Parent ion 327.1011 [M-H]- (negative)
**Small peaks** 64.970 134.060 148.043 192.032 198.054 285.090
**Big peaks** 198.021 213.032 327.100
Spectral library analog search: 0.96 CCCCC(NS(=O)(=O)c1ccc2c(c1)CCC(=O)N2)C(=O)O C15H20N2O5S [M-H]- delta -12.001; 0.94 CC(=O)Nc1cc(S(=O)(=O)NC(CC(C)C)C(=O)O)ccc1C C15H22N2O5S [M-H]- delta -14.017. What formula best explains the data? C14H20N2O5S. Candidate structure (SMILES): CC(C)CC(NS(=O)(=O)c1ccc(NC(C)=O)cc1)C(=O)O. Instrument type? Orbitrap ID-X. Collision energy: NCE 20.
